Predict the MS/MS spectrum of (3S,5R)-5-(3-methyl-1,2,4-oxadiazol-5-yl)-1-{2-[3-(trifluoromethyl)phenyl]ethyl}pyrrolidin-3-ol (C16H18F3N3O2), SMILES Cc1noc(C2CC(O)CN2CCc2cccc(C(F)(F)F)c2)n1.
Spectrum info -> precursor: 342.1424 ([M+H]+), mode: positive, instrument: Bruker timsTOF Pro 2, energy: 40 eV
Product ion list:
# tall
258.111, 240.100, 173.058, 153.052
# medium
133.045
# short
230.116, 220.094, 200.088
